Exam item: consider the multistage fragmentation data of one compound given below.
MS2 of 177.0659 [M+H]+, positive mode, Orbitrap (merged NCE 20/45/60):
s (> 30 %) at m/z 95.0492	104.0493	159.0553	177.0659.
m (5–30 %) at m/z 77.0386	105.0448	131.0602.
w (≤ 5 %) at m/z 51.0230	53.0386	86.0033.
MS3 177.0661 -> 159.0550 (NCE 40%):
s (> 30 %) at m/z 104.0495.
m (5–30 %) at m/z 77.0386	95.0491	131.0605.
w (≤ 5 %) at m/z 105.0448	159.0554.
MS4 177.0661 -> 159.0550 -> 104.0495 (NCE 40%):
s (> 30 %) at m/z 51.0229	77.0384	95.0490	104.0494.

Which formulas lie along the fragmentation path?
C9H9N2O2+ -(H2O)-> C9H7N2O+ -(C2HNO)-> C7H6N+
{"formula": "C9H8N2O2", "smiles": "Cc1cc(C(=O)O)c2[nH]ncc2c1"}
